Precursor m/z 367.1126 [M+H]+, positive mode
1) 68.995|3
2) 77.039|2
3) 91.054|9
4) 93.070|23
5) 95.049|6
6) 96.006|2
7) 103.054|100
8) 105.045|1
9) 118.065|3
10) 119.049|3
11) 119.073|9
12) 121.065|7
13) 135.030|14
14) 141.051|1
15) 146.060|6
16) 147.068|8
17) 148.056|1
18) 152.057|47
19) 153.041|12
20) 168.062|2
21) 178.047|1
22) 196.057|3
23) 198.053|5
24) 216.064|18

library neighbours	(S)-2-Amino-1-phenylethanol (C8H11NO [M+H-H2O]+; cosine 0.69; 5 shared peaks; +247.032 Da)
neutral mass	366.1052
formula	C15H13F3N6O2
precursor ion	C15H14F3N6O2+
diagnostic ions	91.054 = benzyl/tropylium
smiles	Nc1nc(OCc2ccc(CNC(=O)C(F)(F)F)cc2)c2[nH]cnc2n1
instrument	Orbitrap ID-X
collision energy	NCE 60%
